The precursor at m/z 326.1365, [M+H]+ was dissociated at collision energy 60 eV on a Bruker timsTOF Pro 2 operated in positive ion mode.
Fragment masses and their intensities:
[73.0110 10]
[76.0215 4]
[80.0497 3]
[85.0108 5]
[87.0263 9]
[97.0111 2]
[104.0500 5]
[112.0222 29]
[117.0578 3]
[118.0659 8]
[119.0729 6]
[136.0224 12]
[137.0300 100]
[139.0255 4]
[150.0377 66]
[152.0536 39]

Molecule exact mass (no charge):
325.1283
Which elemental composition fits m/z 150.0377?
C8H8NS+
Elemental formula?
C15H23N3OS2
Double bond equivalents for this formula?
6
Substructures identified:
urea, thioether, thiazole
Annotation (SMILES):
S1CCN(C(=O)NC(c2ncc(C)s2)C2CC2)C(C)C1C
